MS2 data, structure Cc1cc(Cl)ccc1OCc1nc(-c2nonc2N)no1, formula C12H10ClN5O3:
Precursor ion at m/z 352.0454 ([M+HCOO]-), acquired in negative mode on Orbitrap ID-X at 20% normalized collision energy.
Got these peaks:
41.998 39
44.998 170
107.012 131
108.020 71
109.016 344 C3HN4O-
123.007 55
141.011 999 C7H6ClO-
165.029 569 C5H3N5O2-
196.017 72
306.041 473 C12H9ClN5O3-
